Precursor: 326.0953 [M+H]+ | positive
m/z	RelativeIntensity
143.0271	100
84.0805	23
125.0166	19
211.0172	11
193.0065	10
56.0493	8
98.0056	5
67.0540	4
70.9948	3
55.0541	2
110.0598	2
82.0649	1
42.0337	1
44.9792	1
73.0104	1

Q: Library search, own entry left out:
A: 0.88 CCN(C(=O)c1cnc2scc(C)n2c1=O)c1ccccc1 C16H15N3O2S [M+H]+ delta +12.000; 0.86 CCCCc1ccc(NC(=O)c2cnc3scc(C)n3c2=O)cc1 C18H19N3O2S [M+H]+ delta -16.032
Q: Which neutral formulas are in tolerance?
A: C17H15N3O2S (-1.5 ppm), C8H17FN7O2PS (-1.8 ppm), C18H16NO3P (+3.8 ppm), C10H17F5NO3P (+4.3 ppm); 33 CHNOPSFCl formulas within 5 ppm
Q: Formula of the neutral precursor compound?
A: C17H15N3O2S
Q: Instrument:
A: Orbitrap ID-X
Q: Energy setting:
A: NCE 60
